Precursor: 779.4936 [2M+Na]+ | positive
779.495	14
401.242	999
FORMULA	C21H34N2O4
FRAGMENTS	401.242 C21H34N2NaO4+
INSTRUMENT	Bruker timsTOF Pro 2
COLLISION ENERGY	20/40/60 eV combined
CCS	278.6
